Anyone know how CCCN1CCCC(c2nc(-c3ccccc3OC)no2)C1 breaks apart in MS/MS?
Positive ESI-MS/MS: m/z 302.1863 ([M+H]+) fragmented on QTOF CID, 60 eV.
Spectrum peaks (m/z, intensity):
# mz,relative abundance [%],annotation
77.039,11,C6H5+
82.065,6,C5H8N+
84.081,100,C5H10N+
86.097,27,C5H12N+
92.026,6,
96.081,11,C6H10N+
98.097,23,C6H12N+
110.097,15,C7H12N+
112.113,5,C7H14N+
120.045,12,C7H6NO+
126.129,33,C8H16N+
160.027,8,C8H4N2O2+
Ion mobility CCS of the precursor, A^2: 181.4
